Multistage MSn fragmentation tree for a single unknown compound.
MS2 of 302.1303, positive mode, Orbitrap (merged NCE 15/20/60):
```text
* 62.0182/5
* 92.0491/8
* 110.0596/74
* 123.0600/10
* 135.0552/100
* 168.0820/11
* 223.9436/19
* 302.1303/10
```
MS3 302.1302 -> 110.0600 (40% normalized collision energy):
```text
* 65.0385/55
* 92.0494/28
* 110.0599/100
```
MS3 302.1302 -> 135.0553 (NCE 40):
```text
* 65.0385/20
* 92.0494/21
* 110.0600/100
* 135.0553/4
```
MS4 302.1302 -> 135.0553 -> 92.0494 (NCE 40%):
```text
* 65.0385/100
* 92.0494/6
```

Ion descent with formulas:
C16H17FN3O2+ -(C9H10FNO)-> C7H7N2O+ -(CHNO)-> C6H6N+
Precursor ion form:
[M+H]+
Which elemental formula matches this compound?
C16H16FN3O2
Give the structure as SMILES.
O=C(NCc1ccccn1)N1CCOc2cccc(F)c2C1
